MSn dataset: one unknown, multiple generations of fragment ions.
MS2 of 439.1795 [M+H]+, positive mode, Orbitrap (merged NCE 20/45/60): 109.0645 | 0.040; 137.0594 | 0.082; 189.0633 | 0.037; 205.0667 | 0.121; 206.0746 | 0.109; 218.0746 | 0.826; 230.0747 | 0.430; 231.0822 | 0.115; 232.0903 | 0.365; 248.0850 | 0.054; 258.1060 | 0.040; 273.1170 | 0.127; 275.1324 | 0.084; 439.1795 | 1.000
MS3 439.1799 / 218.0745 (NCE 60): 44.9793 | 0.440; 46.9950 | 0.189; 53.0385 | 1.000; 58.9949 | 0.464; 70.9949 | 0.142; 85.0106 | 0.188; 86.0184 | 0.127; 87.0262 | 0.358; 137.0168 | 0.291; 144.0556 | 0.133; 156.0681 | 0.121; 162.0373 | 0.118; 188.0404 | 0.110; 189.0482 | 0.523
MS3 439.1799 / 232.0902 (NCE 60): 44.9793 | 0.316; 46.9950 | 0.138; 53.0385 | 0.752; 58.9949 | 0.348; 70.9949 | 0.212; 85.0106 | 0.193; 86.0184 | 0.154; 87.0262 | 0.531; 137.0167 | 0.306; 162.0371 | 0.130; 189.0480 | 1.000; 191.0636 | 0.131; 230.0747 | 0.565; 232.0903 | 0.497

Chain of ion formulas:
C23H27N4O3S+, minus C12H15NO3 gives C11H12N3S+
C23H27N4O3S+, minus C11H13NO3 gives C12H14N3S+
1. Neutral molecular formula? C23H26N4O3S
2. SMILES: COc1ccc(OCC(=O)N2CCN(c3ccc(-c4nc(C)c(C)s4)cn3)CC2)cc1
3. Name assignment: 1-{4-[5-(4,5-DIMETHYL-1,3-THIAZOL-2-YL)PYRIDIN-2-YL]PIPERAZIN-1-YL}-2-(4-METHOXYPHENOXY)ETHAN-1-ONE
